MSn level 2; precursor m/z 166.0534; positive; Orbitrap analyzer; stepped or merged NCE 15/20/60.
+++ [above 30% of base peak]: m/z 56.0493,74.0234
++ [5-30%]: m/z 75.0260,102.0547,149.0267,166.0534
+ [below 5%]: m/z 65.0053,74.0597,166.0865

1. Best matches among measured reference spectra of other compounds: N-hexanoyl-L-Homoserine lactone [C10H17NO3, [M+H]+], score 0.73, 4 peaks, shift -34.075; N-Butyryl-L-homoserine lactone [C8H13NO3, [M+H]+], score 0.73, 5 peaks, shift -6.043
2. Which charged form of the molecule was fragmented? [M+H]+
3. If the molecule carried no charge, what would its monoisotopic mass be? 165.0460
4. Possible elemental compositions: C5H11NO3S (+1.0 ppm), C5H9ClFN3 (-4.7 ppm)
5. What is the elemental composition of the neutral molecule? C5H11NO3S
6. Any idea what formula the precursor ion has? C5H12NO3S+
7. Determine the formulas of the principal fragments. 149.0267 C5H9O3S+; 102.0547 C4H8NO2+; 75.0260 C3H7S+; 74.0234 C2H4NO2+; 56.0493 C3H6N+
8. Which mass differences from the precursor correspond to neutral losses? H3N (ammonia) to 149.0267
9. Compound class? Organic acids and derivatives > Carboxylic acids and derivatives > Amino acids, peptides, and analogues
10. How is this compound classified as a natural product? Amino acids and Peptides; Small peptides; Aminoacids
11. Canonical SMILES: C[S+]([O-])CCC(N)C(=O)O
12. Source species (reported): Bombyx mori
